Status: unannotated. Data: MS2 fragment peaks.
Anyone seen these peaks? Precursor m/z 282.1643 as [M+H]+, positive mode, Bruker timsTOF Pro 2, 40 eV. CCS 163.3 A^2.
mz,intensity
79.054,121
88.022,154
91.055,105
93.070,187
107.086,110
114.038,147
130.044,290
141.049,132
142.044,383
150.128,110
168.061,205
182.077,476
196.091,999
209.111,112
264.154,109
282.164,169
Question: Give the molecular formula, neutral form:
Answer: C14H23N3OS
Question: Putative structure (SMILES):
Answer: CCc1nsc(N2CCCCC2C2CCCC2O)n1
